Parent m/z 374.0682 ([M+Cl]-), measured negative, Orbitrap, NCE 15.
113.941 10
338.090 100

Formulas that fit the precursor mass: C12H21NO8S (0.0 ppm), C10H21ClF3N3O2S (-2.1 ppm), C10H19Cl2N7O2 (+3.2 ppm); 37 CHNOPSFCl formulas within 5 ppm
Top-ranked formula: C12H21NO8S
Ontology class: Organoheterocyclic compounds > Dioxolopyrans
Translate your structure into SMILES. S(N)(=O)(=O)OCC12OCC3OC(C)(C)OC3C1OC(C)(C)O2
Chemical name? topiramate
